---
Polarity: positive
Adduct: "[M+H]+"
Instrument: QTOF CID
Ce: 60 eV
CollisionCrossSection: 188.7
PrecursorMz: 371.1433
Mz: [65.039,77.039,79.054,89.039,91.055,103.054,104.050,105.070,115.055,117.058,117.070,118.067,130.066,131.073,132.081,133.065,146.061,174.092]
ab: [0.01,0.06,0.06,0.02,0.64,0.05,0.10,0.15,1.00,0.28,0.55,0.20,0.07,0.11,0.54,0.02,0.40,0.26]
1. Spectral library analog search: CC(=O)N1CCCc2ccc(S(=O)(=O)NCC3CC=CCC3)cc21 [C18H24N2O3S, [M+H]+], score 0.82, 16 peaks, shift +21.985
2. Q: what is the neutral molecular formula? C20H22N2O3S
3. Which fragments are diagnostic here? 91.055 = benzyl/tropylium; 77.039 = phenyl
4. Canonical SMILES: CC(=O)N1CCCc2ccc(S(=O)(=O)NCC3Cc4ccccc43)cc21
